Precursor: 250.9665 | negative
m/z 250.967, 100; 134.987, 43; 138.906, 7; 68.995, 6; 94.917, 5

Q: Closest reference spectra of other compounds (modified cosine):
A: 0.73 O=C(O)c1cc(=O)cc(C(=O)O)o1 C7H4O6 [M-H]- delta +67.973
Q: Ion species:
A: [M-H]-
Q: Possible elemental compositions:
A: C5H7F3O4S2 (0.0 ppm), C7H5FO7S (-0.9 ppm), C12H6Cl2O2 (-2.8 ppm), C8H6F2O3S2 (+4.5 ppm), C7H3ClF2N2O4 (-4.6 ppm); 14 CHNOPSFCl formulas within 5 ppm
Q: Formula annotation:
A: C12H6Cl2O2
Q: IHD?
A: 9
Q: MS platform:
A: Orbitrap ID-X
Q: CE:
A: stepped or merged NCE 20/45/60
